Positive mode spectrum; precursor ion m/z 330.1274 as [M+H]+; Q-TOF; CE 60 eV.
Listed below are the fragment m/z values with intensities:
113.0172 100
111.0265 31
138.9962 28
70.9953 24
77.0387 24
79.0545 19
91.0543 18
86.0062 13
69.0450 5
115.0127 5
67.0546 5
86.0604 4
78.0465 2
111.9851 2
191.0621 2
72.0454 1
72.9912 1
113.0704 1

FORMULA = C17H19N3O2S
NAME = 1-(4-benzyl-1,3-thiazol-2-yl)-3-[(1S,4R)-4-(hydroxymethyl)cyclopent-2-en-1-yl]urea
SMILES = O=C(Nc1nc(Cc2ccccc2)cs1)NC1C=CC(CO)C1
